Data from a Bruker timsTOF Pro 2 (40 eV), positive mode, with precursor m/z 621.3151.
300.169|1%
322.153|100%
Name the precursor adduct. [2M+Na]+. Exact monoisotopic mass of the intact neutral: 299.1634. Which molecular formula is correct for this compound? C17H21N3O2. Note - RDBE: 9.
